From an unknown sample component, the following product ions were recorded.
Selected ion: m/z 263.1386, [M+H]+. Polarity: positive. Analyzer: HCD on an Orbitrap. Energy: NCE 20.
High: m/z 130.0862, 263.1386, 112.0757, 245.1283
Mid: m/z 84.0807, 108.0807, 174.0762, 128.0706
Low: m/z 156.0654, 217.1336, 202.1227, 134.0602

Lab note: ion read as [M+H]+, so M = 263.1386 - 1.0073 = 262.1313 Da.
Searched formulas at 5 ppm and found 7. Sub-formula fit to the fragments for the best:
C14H18N2O3 -1.6 ppm, 97%
C9H19ClN6O +1.7 ppm, 27%
C8H19N6O2P +2.3 ppm, 76%
C7H15FN8O2 +4.3 ppm, 76%
Selected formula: C14H18N2O3 (error -1.6 ppm, RDBE 7).
Peak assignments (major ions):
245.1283 C14H17N2O2+, loss of water (H2O)
156.0654 C7H10NO3+, loss of C7H9N
130.0862 C6H12NO2+, loss of C8H7NO
128.0706 C6H10NO2+, loss of C8H9NO
112.0757 C6H10NO+, loss of C8H9NO2
108.0807 C7H10N+, loss of C7H9NO3
84.0807 C5H10N+, loss of C9H9NO3; tetrahydropyridinium (piperidine type)
With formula C14H18N2O3, the structure that explains the spectrum is C1(C(=O)O)CCCN(C(=O)Nc2cccc(C)c2)C1.
